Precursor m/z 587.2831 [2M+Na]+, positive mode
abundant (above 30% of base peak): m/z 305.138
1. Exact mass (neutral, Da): 282.1481
2. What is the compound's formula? C16H18N4O
3. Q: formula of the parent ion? C32H36N8NaO2+
4. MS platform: Bruker timsTOF Pro 2
5. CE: 20/40/60 eV combined
6. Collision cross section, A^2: 242.3
